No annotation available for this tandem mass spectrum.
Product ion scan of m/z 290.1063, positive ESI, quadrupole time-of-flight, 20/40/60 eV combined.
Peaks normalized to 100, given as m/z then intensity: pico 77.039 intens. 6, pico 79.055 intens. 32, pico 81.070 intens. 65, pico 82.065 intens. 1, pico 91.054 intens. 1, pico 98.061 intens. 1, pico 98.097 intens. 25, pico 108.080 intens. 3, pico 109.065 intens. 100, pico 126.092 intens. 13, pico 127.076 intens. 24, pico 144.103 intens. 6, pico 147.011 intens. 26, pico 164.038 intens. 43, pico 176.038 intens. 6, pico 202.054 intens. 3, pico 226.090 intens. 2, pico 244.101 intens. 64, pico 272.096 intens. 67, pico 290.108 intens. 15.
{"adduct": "[M+H]+", "formula": "C12H19NO5S", "smiles": "O=C(O)C(CNC(=O)C1CCCS1(=O)=O)CC1CC1"}
